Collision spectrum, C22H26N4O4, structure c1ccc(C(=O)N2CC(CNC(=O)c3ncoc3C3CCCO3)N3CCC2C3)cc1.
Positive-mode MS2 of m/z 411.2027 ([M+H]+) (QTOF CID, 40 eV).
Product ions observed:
30-100%: [105.0337 [C7H5O+], 166.0504 [C8H8NO3+], 229.1340 [C14H17N2O+]]
5-30%: [108.0811 [C7H10N+], 183.0769 [C8H11N2O3+], 191.1184 [C11H15N2O+], 365.1604 [C20H21N4O3+], 411.2019 [C22H27N4O4+]]
